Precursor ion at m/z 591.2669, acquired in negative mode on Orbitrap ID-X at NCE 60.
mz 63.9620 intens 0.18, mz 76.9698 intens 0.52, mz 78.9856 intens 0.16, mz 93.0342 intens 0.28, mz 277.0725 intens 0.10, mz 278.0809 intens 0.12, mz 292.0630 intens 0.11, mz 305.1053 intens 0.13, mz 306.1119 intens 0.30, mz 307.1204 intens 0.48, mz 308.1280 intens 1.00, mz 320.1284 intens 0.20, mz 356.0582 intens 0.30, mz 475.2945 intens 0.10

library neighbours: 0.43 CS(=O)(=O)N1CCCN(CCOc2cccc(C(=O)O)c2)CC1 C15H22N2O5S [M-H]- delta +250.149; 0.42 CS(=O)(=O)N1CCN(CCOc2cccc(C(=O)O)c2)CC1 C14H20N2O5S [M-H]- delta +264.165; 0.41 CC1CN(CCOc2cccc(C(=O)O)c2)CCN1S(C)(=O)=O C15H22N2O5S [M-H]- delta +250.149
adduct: [M+Cl]-
neutral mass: 556.2971
formula: C31H44N2O5S
class: Carbonyl compounds
groups: ketone; tertiary amine; aniline nitrogen; sulfonamide; benzene ring; furan
name: Dronedarone
smiles: CCCCc1oc2ccc(NS(C)(=O)=O)cc2c1C(=O)c1ccc(OCCCN(CCCC)CCCC)cc1
